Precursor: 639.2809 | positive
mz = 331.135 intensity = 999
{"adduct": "[2M+Na]+", "neutral_mass": "308.1449", "formula": "C15H18F2N4O", "instrument": "Bruker timsTOF Pro 2", "collision_energy": "40 eV", "ccs": "262.5"}
